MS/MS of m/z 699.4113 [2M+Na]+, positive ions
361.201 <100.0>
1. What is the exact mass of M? 338.2107
2. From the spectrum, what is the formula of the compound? C20H26N4O
3. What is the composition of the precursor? C40H52N8NaO2+
4. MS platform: Bruker timsTOF Pro 2
5. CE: 40 eV
6. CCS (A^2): 244.8
